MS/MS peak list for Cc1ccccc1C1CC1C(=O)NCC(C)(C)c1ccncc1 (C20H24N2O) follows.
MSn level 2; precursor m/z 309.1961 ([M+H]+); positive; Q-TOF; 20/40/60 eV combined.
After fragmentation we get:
Strong, above 30% of base peak: m/z 106.0658; 122.0970; 309.1972
Medium, 5-30%: m/z 120.0814; 121.0891; 141.0705; 144.0575; 159.0811
